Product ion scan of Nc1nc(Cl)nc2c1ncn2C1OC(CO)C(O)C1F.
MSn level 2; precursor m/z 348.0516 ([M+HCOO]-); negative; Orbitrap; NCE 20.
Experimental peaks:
30-100% at m/z 302.045 / 44.998.
5-30% at m/z 282.039 / 224.034.
